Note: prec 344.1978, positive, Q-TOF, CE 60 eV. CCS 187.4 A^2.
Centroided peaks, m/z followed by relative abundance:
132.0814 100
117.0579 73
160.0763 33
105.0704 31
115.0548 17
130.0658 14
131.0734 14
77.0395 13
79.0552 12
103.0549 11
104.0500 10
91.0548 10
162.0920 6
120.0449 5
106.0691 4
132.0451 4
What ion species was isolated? [M+H]+. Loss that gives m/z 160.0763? C9H16N2O2. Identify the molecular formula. C19H25N3O3. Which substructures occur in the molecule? amide; pyridine; pyrrolidine. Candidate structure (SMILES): CNC(=O)C12CCOCC1CN(C(=O)c1ccc(C3CC3)nc1C)C2. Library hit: (3aR,7aR)-2-(6-cyclopropyl-2-methylpyridine-3-carbonyl)-N-methyl-octahydropyrano[3,4-c]pyrrole-7a-carboxamide.
